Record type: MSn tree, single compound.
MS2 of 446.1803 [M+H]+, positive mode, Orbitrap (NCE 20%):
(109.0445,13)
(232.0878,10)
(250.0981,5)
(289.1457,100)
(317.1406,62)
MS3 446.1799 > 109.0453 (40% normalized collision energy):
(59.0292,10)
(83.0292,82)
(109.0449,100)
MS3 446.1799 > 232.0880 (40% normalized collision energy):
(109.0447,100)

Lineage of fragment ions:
C22H23F3N5O2+ -(C15H17F2N5O2)-> C7H6F+
C22H23F3N5O2+ -(C10H12F2N2O)-> C12H11FN3O+
FORMULA: C22H22F3N5O2
SMILES: CCc1c(C(=O)N(CC)CC(=O)Nc2c(F)cccc2F)nnn1Cc1ccc(F)cc1
